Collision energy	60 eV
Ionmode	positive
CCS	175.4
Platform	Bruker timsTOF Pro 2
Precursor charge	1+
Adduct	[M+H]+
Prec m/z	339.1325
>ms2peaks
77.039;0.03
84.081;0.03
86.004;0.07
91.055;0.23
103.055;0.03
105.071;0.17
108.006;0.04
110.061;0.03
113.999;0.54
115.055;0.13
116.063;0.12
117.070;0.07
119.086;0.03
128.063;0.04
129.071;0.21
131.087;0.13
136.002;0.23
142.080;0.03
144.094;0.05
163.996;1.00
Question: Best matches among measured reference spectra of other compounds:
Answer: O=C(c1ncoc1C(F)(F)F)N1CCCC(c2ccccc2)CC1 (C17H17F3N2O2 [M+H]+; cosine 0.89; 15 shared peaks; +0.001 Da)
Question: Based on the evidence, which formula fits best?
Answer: C17H17F3N2O2
Question: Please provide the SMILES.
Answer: Cc1ccccc1C1CCN(C(=O)c2ncoc2C(F)(F)F)CC1
